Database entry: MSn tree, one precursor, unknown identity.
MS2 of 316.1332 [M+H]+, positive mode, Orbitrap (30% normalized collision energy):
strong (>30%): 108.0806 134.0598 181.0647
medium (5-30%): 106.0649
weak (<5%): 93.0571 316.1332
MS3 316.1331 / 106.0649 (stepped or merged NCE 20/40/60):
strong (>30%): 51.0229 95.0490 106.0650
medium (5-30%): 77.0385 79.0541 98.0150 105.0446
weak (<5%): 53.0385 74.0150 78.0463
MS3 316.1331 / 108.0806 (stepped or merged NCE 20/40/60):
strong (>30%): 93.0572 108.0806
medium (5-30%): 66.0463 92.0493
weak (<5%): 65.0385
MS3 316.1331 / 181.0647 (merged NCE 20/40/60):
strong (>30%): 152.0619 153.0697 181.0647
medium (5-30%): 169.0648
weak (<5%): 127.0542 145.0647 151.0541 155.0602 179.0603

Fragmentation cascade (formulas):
C21H18NO2+, minus C14H10O2 gives C7H8N+
C21H18NO2+, minus C14H8O2 gives C7H10N+
C21H18NO2+, minus C8H9NO gives C13H9O+
1. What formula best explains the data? C21H17NO2
2. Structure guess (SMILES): CN(C(=O)Cc1coc2ccc3ccccc3c12)c1ccccc1
3. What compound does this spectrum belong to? N-methyl-2-naphtho[2,1-b]furan-1-yl-N-phenylacetamide
